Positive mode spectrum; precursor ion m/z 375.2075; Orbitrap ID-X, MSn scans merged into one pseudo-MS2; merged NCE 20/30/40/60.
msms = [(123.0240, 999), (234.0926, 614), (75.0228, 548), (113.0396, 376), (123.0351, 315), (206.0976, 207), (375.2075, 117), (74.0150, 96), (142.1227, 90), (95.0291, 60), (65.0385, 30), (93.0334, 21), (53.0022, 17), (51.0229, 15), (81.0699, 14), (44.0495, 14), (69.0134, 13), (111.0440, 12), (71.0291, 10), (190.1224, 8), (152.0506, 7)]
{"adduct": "[M+H]+", "neutral_mass": "374.2006", "candidate_formulas": "C17H26N8S (+0.3 ppm), C21H27FN2O3 (-0.9 ppm), C16H27F5N2O2 (+2.6 ppm), C23H31ClO2 (-2.8 ppm), C21H30ClF3 (+3.8 ppm); 29 CHNOPSFCl formulas within 5 ppm", "formula": "C21H27FN2O3", "smiles": "O=C(c1ccc(F)cc1)N1CCCC(C(=O)N2CCOC3CCCCC32)C1"}
